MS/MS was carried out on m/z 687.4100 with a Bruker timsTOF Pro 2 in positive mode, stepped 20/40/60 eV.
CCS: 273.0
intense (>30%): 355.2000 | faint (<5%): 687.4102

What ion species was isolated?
[2M+Na]+
Neutral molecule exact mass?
332.2100
Formula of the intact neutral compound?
C19H28N2O3
DBE:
7
